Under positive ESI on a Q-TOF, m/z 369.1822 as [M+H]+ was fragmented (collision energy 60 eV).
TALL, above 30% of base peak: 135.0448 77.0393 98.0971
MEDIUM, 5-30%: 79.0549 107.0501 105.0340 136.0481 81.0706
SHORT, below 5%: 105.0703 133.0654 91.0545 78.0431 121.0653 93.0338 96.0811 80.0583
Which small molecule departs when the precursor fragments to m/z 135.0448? C13H18N2O2
Are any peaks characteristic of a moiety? 91.0545 = benzyl/tropylium, 77.0393 = phenyl
Formula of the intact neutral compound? C21H24N2O4
Substructures: urea; benzene ring; piperidine
Inferred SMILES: O=C(NCc1cccc2c1OCO2)N1CCC(COc2ccccc2)CC1
